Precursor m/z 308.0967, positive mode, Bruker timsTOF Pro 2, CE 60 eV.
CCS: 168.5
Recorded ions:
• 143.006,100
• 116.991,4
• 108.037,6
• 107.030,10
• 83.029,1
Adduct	[M+H]+
Formula	C15H15ClFN3O
Groups	amide; benzene ring; pyrrolidine; pyrazole; aryl fluoride; aryl chloride
Smiles	O=C(c1cnn(Cc2c(F)cccc2Cl)c1)N1CCCC1
